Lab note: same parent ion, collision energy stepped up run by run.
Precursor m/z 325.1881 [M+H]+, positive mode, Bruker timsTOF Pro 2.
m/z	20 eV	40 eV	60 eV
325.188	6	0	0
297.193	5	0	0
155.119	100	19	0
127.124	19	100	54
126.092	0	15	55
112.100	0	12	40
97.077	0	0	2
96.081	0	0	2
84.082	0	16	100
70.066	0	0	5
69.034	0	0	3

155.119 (C8H15N2O+) rules the low-energy spectrum, and 84.082 (C5H10N+) rules the high-energy one.
fragments	155.119 C8H15N2O+; 127.124 C7H15N2+; 126.092 C7H12NO+; 112.100 C6H12N2+; 84.082 C5H10N+
formula	C15H24N4O4
smiles	COC1(c2nnc(CN3CCN(C)C(=O)C3(C)C)o2)CCOC1
name	4-{[5-(3-methoxyoxolan-3-yl)-1,3,4-oxadiazol-2-yl]methyl}-1,3,3-trimethylpiperazin-2-one
